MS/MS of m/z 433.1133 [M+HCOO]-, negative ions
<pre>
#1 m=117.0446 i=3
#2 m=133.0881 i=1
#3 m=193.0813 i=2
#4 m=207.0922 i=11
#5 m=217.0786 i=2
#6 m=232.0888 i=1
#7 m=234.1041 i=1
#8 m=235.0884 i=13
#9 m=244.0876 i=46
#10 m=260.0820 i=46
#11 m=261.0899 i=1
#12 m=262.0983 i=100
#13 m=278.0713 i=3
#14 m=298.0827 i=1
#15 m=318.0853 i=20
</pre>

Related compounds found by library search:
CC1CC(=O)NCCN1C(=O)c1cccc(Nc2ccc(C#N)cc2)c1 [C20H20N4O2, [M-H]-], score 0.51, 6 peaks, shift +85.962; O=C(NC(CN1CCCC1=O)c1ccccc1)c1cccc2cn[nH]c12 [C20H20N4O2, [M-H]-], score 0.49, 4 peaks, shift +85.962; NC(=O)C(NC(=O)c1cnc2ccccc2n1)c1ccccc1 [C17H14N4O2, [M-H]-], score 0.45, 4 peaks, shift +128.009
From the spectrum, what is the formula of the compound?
C19H15F3N4O2
Assigned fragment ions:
262.0983 C16H12N3O-, 260.0820 C16H10N3O-, 244.0876 C16H10N3-, 235.0884 C12H12FN2O2-
Structural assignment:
O=C1CN(C(=O)c2ccc(-n3cnc4ccccc43)cc2)CN1CC(F)(F)F
Which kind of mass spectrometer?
Bruker timsTOF Pro 2
CE:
40 eV
CCS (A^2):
209.7
